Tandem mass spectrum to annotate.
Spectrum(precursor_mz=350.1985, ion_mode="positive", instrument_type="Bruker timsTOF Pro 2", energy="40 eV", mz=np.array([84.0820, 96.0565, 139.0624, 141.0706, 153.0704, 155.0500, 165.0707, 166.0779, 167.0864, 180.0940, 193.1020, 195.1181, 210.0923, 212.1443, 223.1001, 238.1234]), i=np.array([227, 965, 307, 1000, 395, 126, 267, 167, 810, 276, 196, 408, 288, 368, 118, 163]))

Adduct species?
[M+H]+
Deduce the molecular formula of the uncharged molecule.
C20H23N5O
functional_groups:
urea, benzene ring, piperidine
Can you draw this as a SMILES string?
Cn1cnc(CNC(=O)N2CCC(c3cccc4ccccc34)CC2)n1
